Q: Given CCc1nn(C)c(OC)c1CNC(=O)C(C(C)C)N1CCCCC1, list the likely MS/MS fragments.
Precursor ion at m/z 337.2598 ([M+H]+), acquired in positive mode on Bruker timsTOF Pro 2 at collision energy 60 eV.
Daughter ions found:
153.103;100%(C8H13N2O+) 138.080;98%(C7H10N2O+) 123.056;93%(C6H7N2O+) 140.144;65%(C9H18N+) 137.072;52%(C7H9N2O+) 84.081;12%(C5H10N+) 110.097;11%(C7H12N+) 109.077;9%(C6H9N2+) 95.061;9%(C5H7N2+) 95.050;8%(C6H7O+) 93.045;7%(C5H5N2+) 125.120;6%(C8H15N+)
